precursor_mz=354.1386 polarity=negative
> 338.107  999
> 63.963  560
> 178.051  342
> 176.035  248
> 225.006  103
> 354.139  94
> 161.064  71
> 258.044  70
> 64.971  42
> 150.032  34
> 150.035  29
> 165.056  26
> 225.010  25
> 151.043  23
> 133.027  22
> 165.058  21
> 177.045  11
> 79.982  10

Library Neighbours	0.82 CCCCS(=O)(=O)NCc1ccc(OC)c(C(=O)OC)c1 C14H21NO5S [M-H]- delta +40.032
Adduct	[M-H]-
Formula	C17H25NO5S
Fragments	338.107 C16H20NO5S-, 178.051 C9H8NO3-, 63.963 O2S-
Name	methyl 5-[(cyclohexylmethanesulfonamido)methyl]-2-methoxybenzoate
Smiles	COC(=O)c1cc(CNS(=O)(=O)CC2CCCCC2)ccc1OC
Instrument	Bruker timsTOF Pro 2
Collision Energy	40 eV
Ccs	193.1
